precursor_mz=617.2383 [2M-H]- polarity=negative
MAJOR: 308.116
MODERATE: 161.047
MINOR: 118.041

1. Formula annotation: C16H15N5O2
2. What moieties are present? amide, benzene ring
3. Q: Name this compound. N-[(4-acetamidophenyl)methyl]-1H-1,2,3-benzotriazole-5-carboxamide
4. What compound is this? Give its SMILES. CC(=O)Nc1ccc(CNC(=O)c2ccc3[nH]nnc3c2)cc1
5. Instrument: Bruker timsTOF Pro 2
6. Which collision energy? stepped 20/40/60 eV
7. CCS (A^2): 234.5
